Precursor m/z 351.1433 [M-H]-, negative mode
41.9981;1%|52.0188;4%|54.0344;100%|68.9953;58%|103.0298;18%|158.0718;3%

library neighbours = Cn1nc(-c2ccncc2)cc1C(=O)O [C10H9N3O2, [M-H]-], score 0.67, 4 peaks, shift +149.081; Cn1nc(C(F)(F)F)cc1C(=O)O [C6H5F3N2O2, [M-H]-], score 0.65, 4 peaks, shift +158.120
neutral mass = 352.1511
formula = C17H19F3N4O
groups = amide, pyridine, pyrazole, trifluoromethyl
smiles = Cn1nc(-c2cccnc2)cc1C(=O)NC1(C(F)(F)F)CCCCC1
instrument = Orbitrap ID-X
collision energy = NCE 60
